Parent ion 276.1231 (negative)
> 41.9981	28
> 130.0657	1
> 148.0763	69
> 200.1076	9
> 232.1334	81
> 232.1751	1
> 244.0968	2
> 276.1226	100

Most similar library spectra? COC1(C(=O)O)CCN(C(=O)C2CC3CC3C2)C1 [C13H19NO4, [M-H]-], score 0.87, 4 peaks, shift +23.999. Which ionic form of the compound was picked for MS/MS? [M-H]-. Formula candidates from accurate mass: C10H20ClN5O2 (-0.6 ppm), C10H19F4NO3 (+1.0 ppm), C16H20FNS (+1.2 ppm), C6H18F3N7S (+2.6 ppm), C15H19NO4 (-3.7 ppm); 8 CHNOPSFCl formulas within 5 ppm. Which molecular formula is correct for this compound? C15H19NO4. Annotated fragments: 232.1334 C14H18NO2-, 200.1076 C13H14NO-, 148.0763 C9H10NO-, 41.9981 CNO-. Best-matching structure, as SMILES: CCc1ccccc1C(=O)N1CCC(OC)(C(=O)O)C1. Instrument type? Orbitrap ID-X. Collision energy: NCE 20/30/60 merged.
